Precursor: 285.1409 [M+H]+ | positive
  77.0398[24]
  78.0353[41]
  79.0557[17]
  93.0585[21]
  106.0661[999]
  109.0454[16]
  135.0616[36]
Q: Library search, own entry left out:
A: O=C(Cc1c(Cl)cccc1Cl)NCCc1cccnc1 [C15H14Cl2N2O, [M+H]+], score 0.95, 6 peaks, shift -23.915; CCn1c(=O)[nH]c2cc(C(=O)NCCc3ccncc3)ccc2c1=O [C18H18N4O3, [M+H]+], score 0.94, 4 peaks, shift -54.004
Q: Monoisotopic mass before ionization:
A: 284.1325
Q: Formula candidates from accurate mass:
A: C9H19ClF2N6 (+3.0 ppm), C17H20N2S (-3.9 ppm), C17H17FN2O (+4.0 ppm), C12H23F2O3P (-5.9 ppm), C8H21ClN6O3 (-9.7 ppm); 25 CHNOPSFCl formulas within 10 ppm
Q: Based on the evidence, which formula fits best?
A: C17H17FN2O
Q: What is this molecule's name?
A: 1-(4-fluorophenyl)-N-[2-(pyridin-3-yl)ethyl]cyclopropane-1-carboxamide
Q: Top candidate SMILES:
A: Fc1ccc(C2(C(=O)NCCc3cccnc3)CC2)cc1
Q: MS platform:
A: Bruker timsTOF Pro 2
Q: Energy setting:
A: 40 eV
